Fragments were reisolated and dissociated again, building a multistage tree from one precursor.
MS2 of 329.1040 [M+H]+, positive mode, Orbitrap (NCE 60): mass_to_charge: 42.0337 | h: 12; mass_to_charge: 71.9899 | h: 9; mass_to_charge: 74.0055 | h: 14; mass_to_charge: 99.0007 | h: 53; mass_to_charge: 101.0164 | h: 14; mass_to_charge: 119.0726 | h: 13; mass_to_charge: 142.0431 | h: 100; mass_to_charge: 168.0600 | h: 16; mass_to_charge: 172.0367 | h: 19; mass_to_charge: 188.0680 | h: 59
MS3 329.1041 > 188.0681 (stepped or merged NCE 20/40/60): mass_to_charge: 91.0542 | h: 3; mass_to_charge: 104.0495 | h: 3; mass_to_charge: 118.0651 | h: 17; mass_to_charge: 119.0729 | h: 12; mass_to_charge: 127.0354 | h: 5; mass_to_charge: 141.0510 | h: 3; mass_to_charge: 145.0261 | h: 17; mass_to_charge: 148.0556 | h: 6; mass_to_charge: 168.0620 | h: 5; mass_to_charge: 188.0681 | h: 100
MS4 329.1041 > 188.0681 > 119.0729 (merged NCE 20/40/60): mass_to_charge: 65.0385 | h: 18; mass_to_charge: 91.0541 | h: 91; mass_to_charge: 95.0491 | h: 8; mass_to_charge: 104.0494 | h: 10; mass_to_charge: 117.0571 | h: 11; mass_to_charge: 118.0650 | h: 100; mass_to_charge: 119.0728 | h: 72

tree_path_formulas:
C14H16F3N4S+ -(C5H7N3S)-> C9H9F3N+ -(CF3)-> C8H9N+
Top-ranked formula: C14H15F3N4S. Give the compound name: 1-(5-methyl-1,3,4-thiadiazol-2-yl)-4-[3-(trifluoromethyl)phenyl]piperazine. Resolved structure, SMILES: Cc1nnc(N2CCN(c3cccc(C(F)(F)F)c3)CC2)s1.
